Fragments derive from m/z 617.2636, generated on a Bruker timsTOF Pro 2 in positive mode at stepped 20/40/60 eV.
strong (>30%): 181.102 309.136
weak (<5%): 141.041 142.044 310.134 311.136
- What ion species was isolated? [2M+H]+
- Anyone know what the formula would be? C17H16N4O2
- Give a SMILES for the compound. Cc1cccc(-c2ccc(CNC(=O)c3nc(=O)[nH][nH]3)cc2)c1
